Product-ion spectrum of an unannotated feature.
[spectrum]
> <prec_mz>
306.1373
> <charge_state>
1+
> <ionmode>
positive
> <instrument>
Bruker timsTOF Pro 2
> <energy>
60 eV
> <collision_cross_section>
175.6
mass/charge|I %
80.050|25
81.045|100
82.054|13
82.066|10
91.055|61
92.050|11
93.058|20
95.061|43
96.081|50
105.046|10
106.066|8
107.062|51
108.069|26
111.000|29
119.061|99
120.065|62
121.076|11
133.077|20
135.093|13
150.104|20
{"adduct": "[M+H]+", "formula": "C16H20ClN3O", "smiles": "C1CC(c2ccn[nH]2)CN(CCOc2cccc(Cl)c2)C1"}
